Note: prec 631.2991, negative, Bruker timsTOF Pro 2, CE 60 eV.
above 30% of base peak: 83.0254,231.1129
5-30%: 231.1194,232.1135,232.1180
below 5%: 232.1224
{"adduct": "[2M-H]-", "neutral_mass": "316.1535", "formula": "C16H20N4O3", "rdbe": "9", "smiles": "C1CCCCCC1(NC(=O)c1ccc(O)nc1)c1noc(C)n1", "name": "6-hydroxy-N-[1-(5-methyl-1,2,4-oxadiazol-3-yl)cycloheptyl]pyridine-3-carboxamide"}
